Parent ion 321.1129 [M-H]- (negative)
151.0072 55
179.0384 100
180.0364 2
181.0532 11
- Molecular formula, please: C15H19ClN4O2
- Functional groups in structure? amide; aniline nitrogen; urea; benzene ring; aryl chloride
- Compound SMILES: O=C(CN1CCCNC1=O)Nc1cc(Cl)ccc1NC1CC1
- MS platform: Bruker timsTOF Pro 2
- Collision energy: 40 eV
- CCS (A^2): 178.7
